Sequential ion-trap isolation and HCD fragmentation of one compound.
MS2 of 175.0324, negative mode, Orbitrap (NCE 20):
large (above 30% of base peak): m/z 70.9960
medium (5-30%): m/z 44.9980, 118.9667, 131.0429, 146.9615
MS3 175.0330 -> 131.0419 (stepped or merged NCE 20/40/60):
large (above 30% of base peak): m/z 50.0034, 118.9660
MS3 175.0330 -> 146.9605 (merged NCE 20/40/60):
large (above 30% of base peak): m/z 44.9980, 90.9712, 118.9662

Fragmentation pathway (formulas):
C6H5F2N2O2- -(CO2)-> C5H5F2N2-
Q: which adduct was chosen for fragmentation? [M-H]-. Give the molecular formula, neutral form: C6H6F2N2O2. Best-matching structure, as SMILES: n1(C(F)F)nc(C(=O)O)cc1C.
